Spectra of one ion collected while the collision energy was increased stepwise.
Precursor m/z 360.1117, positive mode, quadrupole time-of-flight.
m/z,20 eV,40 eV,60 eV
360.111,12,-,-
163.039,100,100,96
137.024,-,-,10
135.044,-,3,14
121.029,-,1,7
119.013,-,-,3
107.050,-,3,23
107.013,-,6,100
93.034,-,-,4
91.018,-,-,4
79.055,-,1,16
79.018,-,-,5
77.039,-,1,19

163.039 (C9H7O3+) dominates at low energy and 107.013 (C6H3O2+) at high energy.
{"adduct": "[M+H]+", "formula": "C18H18ClN3O3", "name": "1-(5-chloropyridin-2-yl)-4-(2,3-dihydro-1,4-benzodioxine-5-carbonyl)piperazine", "smiles": "O=C(c1cccc2c1OCCO2)N1CCN(c2ccc(Cl)cn2)CC1"}
